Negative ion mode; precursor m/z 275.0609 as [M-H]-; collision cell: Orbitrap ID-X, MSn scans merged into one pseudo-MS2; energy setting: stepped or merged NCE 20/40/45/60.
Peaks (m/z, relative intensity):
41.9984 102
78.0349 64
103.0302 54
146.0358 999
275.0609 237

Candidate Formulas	C12H12N4O2S (+0.3 ppm), C7H15F3N4S2 (-3.1 ppm), C10H19Cl2FO3 (-4.9 ppm); 22 CHNOPSFCl formulas within 5 ppm
Formula	C12H12N4O2S
Fragments	103.0302 C6H3N2-, 78.0349 C5H4N-, 41.9984 CNO-
Diagnostic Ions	41.9984 = cyanate
Groups	amide; pyridine
Smiles	O=C(Nc1nnc(C2CCOC2)s1)c1cccnc1
